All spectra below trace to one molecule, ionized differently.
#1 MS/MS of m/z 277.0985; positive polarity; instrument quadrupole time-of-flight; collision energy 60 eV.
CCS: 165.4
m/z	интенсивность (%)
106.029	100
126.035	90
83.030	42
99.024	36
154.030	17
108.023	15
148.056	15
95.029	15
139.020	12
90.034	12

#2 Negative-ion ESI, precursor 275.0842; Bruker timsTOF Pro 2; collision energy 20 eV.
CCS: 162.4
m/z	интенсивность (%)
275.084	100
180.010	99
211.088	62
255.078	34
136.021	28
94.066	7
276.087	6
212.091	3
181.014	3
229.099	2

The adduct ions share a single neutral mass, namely 276.0912 from 277.0985 as [M+H]+; 276.0915 from 275.0842 as [M-H]-.
Question: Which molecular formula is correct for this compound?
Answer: C14H13FN2O3
Question: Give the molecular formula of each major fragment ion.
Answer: from the [M+H]+ precursor, 154.030 C7H5FNO2+; 126.035 C6H5FNO+; 108.023 C6H3FN+; 106.029 C6H4NO+; 95.029 C6H4F+
Question: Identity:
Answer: 4-(1-cyanocyclopentaneamido)-3-fluorobenzoic acid
Question: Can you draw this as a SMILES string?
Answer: N#CC1(C(=O)Nc2ccc(C(=O)O)cc2F)CCCC1
